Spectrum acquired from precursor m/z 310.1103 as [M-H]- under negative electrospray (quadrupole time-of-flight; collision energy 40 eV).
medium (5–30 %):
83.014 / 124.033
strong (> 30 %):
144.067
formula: C15H18FNO5
fragments: 144.067 C6H10NO3-, 124.033 C7H5FO-, 83.014 C4H3O2-
groups: carboxylic acid; amide; methoxy; benzene ring; morpholine; aryl fluoride
smiles: COc1ccc(F)cc1CC(=O)N1CCOCC1CC(=O)O
